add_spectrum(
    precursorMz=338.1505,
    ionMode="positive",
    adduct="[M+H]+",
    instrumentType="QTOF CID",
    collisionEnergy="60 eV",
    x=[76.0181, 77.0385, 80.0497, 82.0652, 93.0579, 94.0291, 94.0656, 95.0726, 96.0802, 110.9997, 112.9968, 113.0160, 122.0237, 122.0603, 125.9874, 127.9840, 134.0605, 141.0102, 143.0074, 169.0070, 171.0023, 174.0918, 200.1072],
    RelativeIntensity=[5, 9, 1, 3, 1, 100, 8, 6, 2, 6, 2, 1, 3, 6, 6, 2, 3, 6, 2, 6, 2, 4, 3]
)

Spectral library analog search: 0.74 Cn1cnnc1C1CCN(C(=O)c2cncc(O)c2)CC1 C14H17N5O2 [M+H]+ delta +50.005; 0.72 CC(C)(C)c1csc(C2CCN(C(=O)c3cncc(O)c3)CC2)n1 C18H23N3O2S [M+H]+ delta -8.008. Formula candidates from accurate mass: C12H19N9OS (-0.3 ppm), C19H19N3O3 (+1.7 ppm), C18H24ClNO3 (-3.7 ppm), C10H24N7O2PS (-5.2 ppm), C9H20ClF4N7 (+8.1 ppm); 48 CHNOPSFCl formulas within 10 ppm. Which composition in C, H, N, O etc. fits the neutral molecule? C19H19N3O3. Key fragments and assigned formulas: 94.0656 C6H8N+, 94.0291 C5H4NO+, 77.0385 C6H5+. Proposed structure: c1ccc2nc(C3CCN(C(=O)c4ccc(O)cn4)CC3)oc2c1C.
